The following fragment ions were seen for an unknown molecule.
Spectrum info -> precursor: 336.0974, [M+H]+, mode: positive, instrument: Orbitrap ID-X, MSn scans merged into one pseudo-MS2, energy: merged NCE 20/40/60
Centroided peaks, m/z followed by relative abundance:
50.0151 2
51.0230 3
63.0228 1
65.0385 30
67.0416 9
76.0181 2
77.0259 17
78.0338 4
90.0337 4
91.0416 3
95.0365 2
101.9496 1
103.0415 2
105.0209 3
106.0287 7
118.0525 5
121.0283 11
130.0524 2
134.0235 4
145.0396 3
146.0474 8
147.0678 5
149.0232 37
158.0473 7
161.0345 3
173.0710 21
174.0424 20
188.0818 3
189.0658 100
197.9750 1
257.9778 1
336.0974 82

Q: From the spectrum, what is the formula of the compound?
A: C18H13N3O4
Q: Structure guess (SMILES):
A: CCc1nc2cc(-c3noc(-c4ccc5c(c4)OCO5)n3)ccc2o1
Q: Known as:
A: 5-[5-(2H-1,3-BENZODIOXOL-5-YL)-1,2,4-OXADIAZOL-3-YL]-2-ETHYL-1,3-BENZOXAZOLE
